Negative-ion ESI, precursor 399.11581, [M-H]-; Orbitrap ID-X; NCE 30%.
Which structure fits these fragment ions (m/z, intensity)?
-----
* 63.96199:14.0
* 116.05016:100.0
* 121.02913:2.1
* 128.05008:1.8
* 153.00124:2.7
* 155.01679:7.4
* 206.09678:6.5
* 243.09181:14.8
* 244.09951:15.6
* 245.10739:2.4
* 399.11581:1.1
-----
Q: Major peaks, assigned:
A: 244.09951 C17H12N2-, 243.09181 C17H11N2-, 155.01679 C7H7O2S-, 116.05016 C8H6N-, 63.96199 O2S-
Q: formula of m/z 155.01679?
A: C7H7O2S-
Q: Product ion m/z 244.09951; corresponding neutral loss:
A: C7H7O2S
Q: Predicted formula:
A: C24H20N2O2S
Q: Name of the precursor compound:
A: IBR2
Q: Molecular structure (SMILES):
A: O=S(=O)(Cc1ccccc1)N1C=Cc2ccccc2C1c1c[nH]c2ccccc12
